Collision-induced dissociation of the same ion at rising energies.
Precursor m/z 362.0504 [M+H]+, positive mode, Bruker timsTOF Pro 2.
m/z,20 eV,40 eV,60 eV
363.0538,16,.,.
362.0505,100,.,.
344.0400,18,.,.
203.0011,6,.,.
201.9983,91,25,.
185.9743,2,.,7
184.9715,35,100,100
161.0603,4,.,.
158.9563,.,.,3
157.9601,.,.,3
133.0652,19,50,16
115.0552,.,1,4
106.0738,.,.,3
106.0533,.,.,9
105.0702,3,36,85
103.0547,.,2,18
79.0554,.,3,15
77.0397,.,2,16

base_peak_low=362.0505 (C16H17BrN3O2+); base_peak_high=184.9715 (C6H6BrN2+)
Formula	C16H16BrN3O2
Smiles	CC(NC(=O)C1COc2ccccc2C1)c1ncc(Br)cn1
